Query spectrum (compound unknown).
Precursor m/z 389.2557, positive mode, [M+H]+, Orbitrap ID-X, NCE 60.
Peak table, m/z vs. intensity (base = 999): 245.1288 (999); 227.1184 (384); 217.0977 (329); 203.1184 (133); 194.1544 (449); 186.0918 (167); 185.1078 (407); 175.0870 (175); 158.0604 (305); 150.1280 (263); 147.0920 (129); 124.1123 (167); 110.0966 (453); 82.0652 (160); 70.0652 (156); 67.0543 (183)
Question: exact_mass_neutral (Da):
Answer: 388.2474
Question: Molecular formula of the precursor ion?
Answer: C21H33N4O3+
Question: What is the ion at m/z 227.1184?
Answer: C14H15N2O+
Question: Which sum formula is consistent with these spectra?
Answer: C21H32N4O3
Question: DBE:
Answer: 8
Question: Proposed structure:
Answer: CC(=O)Nc1ccc(C(=O)NCCCN2CCOCC2)c(N2CCCCC2)c1
Question: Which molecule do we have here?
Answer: 4-ACETAMIDO-N-[3-(MORPHOLIN-4-YL)PROPYL]-2-(PIPERIDIN-1-YL)BENZAMIDE
